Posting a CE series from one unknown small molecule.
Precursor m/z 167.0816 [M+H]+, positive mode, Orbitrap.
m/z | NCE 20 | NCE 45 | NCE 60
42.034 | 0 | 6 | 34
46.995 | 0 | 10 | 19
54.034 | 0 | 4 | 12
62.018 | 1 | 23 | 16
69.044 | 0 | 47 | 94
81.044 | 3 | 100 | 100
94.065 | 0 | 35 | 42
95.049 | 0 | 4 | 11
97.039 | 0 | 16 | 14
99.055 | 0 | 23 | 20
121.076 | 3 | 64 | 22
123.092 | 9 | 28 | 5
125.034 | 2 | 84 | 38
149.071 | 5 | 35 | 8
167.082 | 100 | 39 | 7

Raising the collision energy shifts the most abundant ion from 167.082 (C8H11N2O2+) to 81.044 (C4H5N2+).
Write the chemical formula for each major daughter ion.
149.071 C8H9N2O+, 125.034 C5H5N2O2+, 123.092 C7H11N2+, 121.076 C7H9N2+, 99.055 C4H7N2O+, 97.039 C4H5N2O+, 81.044 C4H5N2+, 69.044 C3H5N2+
Deduce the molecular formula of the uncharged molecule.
C8H10N2O2
Translate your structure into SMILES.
O=C(O)c1cnn2c1CCCC2
